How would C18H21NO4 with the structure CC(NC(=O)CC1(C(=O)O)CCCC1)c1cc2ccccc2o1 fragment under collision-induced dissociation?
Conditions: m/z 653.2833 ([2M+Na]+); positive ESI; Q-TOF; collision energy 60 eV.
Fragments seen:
strong (>30%): 177.0525 184.0741 338.1370
medium (5-30%): 145.0649 194.0789
Collision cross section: 243.6
